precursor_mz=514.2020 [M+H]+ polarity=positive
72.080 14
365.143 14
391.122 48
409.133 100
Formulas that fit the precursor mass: C27H27N7O2S (+0.1 ppm), C26H29ClFN5O3 (+0.8 ppm), C20H33F2N3O8S (-1.8 ppm), C17H34ClFN9O2PS (-3.7 ppm); 170 CHNOPSFCl formulas within 5 ppm. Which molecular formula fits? C27H27N7O2S. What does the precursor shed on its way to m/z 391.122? C6H9N3. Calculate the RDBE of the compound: 18. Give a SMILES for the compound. Cc1cnc(CNC(=O)c2c(=O)c3ccc(N4CCCN(C)CC4)nc3n3c2sc2ccccc23)cn1. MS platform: Orbitrap ID-X. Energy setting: NCE 30%.
